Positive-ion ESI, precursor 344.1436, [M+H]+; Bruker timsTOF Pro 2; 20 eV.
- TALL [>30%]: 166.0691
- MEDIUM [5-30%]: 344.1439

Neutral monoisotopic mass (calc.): 343.1354. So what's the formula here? C18H21N3O2S. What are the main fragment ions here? 166.0691 C9H12NS+. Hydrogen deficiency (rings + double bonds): 10. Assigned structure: Cc1ccc(NC(=O)C(=O)NC(C)c2nc3c(s2)CCCC3)cc1.
